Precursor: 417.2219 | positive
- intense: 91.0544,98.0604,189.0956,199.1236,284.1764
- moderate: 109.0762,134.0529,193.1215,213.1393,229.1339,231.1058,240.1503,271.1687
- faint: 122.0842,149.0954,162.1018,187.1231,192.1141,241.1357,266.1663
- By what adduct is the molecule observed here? [M+H]+
- Possible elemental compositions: C21H26F2N6O (+2.4 ppm), C25H30F2O3 (-4.0 ppm), C20H30F2N2O5 (+5.6 ppm); 104 CHNOPSFCl formulas within 10 ppm
- Molecular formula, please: C21H26F2N6O
- Can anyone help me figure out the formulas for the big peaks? 284.1764 C17H22N3O+, 189.0956 C7H11F2N4+, 134.0529 C4H6F2N3+, 98.0604 C5H8NO+, 91.0544 C7H7+
- Identify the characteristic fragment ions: 91.0544 = benzyl/tropylium
- Canonical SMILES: c1ccccc1Cn1nc(C)c(C2COCCN2Cc2ncnn2CC(F)F)c1C
- Which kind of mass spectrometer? Bruker timsTOF Pro 2
- Energy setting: 40 eV
- CCS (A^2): 192.6
